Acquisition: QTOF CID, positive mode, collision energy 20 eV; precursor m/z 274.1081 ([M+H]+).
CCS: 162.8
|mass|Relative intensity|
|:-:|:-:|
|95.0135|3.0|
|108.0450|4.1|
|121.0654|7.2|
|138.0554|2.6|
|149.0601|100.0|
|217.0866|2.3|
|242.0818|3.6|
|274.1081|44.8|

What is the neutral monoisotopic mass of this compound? 273.1001
Formula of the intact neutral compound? C15H15NO4
Identify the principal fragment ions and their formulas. 149.0601 C9H9O2+, 121.0654 C8H9O+, 108.0450 C6H6NO+
Which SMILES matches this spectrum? COC(=O)c1ccc(CN(C)C(=O)c2ccco2)cc1
Known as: methyl 4-{[1-(furan-2-yl)-N-methylformamido]methyl}benzoate
